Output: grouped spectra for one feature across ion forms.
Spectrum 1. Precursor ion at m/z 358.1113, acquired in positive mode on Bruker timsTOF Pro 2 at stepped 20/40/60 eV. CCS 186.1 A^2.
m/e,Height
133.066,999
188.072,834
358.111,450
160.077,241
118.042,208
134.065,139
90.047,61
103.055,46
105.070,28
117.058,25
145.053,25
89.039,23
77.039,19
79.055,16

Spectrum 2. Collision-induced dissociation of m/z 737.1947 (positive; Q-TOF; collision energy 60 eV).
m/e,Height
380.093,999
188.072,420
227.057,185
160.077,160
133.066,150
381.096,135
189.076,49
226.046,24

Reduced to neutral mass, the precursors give 357.1040 from 358.1113 as [M+H]+; 357.1027 from 737.1947 as [2M+Na]+.
{"formula": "C19H19NO4S", "fragments": "from the [M+H]+ precursor, 188.072 C11H10NO2+; 160.077 C10H10NO+; 103.055 C8H7+; 90.047 C7H6+", "smiles": "COc1ccc(-c2nc(CS(=O)(=O)c3ccc(C)cc3C)co2)cc1"}
